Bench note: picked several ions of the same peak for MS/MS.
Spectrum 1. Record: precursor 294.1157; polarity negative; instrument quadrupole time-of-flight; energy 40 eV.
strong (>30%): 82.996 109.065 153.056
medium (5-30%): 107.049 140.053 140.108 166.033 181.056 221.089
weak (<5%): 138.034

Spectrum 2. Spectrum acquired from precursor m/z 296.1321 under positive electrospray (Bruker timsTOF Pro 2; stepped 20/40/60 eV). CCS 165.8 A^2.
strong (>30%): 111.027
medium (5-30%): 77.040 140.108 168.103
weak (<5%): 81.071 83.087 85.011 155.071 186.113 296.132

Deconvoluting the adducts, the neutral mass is 295.1230 from 294.1157 as [M-H]-, 295.1248 from 296.1321 as [M+H]+.
1. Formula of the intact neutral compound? C15H21NO3S
2. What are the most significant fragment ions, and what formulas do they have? from the [M-H]- precursor, 153.056 C8H9O3-, 140.108 C8H14NO-, 140.053 C7H10NS-, 109.065 C7H9O-, 82.996 C4H3S-
3. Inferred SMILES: CC(c1cccs1)N(C)C(=O)C1CCCC(C(=O)O)C1
